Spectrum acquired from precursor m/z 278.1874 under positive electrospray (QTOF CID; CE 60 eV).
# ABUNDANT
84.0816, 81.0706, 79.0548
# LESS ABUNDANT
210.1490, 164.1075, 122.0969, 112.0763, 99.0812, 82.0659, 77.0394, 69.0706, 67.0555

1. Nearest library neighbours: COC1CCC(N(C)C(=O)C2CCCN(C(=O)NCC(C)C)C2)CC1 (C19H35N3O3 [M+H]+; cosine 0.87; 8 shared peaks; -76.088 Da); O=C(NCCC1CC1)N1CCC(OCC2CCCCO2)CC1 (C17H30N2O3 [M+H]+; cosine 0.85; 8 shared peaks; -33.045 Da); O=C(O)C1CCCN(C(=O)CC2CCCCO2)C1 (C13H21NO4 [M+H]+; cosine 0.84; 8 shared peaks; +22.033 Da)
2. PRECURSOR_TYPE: [M+H]+
3. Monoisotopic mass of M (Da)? 277.1790
4. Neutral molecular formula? C15H23N3O2
5. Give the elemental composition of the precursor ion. C15H24N3O2+
6. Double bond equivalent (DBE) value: 6
7. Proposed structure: CC1(C(=O)N2CCCC2Cn2cccn2)CCOCC1
